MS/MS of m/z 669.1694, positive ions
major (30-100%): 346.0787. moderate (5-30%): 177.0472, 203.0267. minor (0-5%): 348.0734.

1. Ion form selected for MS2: [2M+Na]+
2. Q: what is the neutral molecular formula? C15H15F2N3OS
3. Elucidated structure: O=C(NCc1csc(C2CC2)n1)NCc1cc(F)ccc1F
4. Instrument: Bruker timsTOF Pro 2
5. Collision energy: 60 eV
6. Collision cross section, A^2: 234.5
